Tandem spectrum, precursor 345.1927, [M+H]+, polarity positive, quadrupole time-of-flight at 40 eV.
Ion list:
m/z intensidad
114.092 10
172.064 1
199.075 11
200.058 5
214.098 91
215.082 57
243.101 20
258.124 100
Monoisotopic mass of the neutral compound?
344.1848
Which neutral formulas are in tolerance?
C12H30Cl2N6O (-1.1 ppm), C18H24N4O3 (+1.7 ppm), C14H28F3N2O2P (+4.0 ppm), C15H30F2O4S (+6.2 ppm); 43 CHNOPSFCl formulas within 10 ppm
What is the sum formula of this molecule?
C18H24N4O3
Assign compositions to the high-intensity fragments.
258.124 C14H16N3O2+, 215.082 C12H11N2O2+, 214.098 C12H12N3O+, 200.058 C11H8N2O2+, 114.092 C6H12NO+
Loss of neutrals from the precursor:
C4H9NO (morpholine) to 258.124
Functional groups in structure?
amide, methoxy, tertiary amine, benzene ring, morpholine, pyrazole
Structure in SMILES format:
COc1ccc(C)cc1-n1ccc(C(=O)NCCN2CCOCC2)n1
